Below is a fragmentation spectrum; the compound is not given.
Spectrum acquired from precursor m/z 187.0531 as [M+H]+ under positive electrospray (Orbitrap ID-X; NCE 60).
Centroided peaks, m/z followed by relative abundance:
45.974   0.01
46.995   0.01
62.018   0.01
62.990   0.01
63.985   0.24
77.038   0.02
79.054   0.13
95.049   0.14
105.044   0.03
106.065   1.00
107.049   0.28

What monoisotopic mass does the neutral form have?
186.0463
State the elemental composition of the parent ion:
C7H11N2O2S+
Which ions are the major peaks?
106.065 C7H8N+; 79.054 C6H7+; 63.985 H2NOS+
Identify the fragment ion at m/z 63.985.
H2NOS+
m/z 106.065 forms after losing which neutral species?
H3NO2S
Any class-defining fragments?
77.038 = phenyl
Top-ranked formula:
C7H10N2O2S
Unsaturation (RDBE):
4
What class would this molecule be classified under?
Benzene and substituted derivatives / Benzenesulfonamides
Anyone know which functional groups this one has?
primary amine; sulfonamide; benzene ring
Proper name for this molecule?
mafenide
Structure, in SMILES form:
NCc1ccc(S(N)(=O)=O)cc1
